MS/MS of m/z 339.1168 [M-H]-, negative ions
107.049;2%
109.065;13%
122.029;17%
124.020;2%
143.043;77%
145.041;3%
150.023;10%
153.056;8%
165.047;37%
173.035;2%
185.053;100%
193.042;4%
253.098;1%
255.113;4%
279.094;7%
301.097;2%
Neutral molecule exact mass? 340.1235. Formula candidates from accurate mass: C16H18F2N2O4 (+1.8 ppm), C14H23F2O5P (-3.1 ppm), C12H25N2O5PS (+5.6 ppm), C11H16F4N6O2 (-8.9 ppm); 68 CHNOPSFCl formulas within 10 ppm. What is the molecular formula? C16H18F2N2O4. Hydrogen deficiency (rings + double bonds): 8. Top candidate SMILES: CC(=O)Nc1cc(NC(=O)CC2(C(=O)O)CCCC2)c(F)cc1F. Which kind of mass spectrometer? Bruker timsTOF Pro 2. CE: 40 eV. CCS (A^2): 179.1.
